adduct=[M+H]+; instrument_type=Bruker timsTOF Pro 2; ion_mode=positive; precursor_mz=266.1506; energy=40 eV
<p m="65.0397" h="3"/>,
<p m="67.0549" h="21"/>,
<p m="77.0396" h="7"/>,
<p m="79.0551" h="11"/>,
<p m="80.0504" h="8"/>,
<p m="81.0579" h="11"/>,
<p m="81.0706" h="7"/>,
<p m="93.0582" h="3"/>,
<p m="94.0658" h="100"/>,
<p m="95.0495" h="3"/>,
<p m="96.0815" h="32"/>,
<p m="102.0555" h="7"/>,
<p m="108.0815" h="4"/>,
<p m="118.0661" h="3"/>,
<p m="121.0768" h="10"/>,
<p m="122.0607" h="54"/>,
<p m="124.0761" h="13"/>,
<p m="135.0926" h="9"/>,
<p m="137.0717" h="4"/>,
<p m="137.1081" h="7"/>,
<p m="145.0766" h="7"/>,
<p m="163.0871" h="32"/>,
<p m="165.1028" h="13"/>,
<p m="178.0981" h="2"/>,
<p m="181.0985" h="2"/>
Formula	C13H19N3O3
Smiles	c1(C(C)C)nc(C)ncc1C(=O)N(CC)CC(=O)O
